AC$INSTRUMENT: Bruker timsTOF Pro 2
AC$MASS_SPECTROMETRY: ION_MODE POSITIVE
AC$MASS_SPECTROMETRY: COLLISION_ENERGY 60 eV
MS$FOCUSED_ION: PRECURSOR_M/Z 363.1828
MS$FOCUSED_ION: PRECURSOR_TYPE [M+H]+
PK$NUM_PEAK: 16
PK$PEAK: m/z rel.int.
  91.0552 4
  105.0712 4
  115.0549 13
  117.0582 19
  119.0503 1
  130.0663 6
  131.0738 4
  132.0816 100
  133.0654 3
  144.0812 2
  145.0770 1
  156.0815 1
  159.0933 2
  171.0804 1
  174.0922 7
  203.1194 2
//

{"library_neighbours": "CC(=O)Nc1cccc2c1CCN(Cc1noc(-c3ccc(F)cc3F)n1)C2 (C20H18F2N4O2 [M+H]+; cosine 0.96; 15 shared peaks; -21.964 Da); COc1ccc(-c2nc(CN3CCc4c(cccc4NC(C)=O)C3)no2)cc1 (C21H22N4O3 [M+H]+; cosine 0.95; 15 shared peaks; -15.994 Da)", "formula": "C21H22N4O2", "rdbe": "13", "smiles": "c1ccc(NC(C)=O)c2c1CN(Cc1noc(-c3ccccc3C)n1)CC2"}
